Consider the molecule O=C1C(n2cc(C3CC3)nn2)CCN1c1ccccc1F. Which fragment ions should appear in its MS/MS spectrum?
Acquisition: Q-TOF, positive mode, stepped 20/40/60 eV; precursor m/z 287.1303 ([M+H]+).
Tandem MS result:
<p m="67.0421" h="0.03"/> <C4H5N+>
<p m="77.0389" h="0.03"/> <C6H5+>
<p m="82.0402" h="0.02"/> <C3H4N3+>
<p m="95.0299" h="0.10"/> <C6H4F+>
<p m="103.0549" h="0.03"/>
<p m="109.0455" h="0.03"/> <C7H6F+>
<p m="110.0722" h="0.12"/>
<p m="122.0411" h="0.26"/> <C7H5FN+>
<p m="124.0566" h="0.09"/> <C7H7FN+>
<p m="130.0660" h="0.05"/>
<p m="135.0490" h="0.08"/> <C8H6FN+>
<p m="150.0722" h="0.11"/> <C9H9FN+>
<p m="178.0670" h="0.26"/> <C10H9FNO+>
<p m="287.1310" h="1.00"/> <C15H16FN4O+>
